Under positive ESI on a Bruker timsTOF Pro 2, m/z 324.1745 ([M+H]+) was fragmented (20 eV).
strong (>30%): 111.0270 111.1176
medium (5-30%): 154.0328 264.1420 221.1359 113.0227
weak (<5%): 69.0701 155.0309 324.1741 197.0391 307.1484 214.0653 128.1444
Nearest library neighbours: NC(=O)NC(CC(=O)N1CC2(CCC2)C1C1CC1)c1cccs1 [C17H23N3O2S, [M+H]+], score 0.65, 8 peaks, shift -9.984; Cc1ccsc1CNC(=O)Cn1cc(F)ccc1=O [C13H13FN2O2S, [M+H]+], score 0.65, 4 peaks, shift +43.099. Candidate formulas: C16H22F5N (-0.1 ppm), C9H25N9S2 (-0.7 ppm), C16H25N3O2S (+1.5 ppm), C13H29N3O2S2 (-9.0 ppm); 28 CHNOPSFCl formulas within 10 ppm. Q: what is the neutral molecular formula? C16H25N3O2S. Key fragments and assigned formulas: 264.1420 C15H22NOS+, 154.0328 C7H8NOS+, 111.1176 C8H15+, 111.0270 C6H7S+, 69.0701 C5H9+. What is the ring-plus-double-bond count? 6. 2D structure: CC1CCC(C)(NC(=O)CC(NC(N)=O)c2cccs2)CC1. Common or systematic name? 3-(carbamoylamino)-N-(1,4-dimethylcyclohexyl)-3-(thiophen-2-yl)propanamide.
